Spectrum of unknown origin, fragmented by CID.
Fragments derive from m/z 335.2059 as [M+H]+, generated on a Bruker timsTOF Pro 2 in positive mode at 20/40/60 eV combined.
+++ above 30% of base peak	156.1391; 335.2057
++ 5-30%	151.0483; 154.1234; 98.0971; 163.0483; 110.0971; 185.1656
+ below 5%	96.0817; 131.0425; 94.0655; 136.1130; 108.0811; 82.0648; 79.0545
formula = C15H25F3N4O
smiles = CC(O)CN1CCC(CNCc2nccn2CC(F)(F)F)CC1
